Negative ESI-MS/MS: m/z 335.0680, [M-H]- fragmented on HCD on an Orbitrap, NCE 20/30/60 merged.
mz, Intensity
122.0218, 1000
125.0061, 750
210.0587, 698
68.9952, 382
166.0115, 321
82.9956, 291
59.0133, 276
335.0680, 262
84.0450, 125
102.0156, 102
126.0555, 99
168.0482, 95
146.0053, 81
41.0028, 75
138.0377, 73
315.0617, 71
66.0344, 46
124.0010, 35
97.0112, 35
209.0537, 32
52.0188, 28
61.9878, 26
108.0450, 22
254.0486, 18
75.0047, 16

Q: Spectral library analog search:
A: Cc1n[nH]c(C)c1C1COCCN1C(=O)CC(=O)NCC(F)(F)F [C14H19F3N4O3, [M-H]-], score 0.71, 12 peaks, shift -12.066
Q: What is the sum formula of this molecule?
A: C13H15F3N2O3S
Q: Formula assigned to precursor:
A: C13H14F3N2O3S-
Q: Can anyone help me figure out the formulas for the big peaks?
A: 210.0587 C10H12NO2S-, 122.0218 C4H3F3N-, 68.9952 CF3-
Q: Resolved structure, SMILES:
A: O=C(CC(=O)N1CCOC(c2cccs2)C1)NCC(F)(F)F
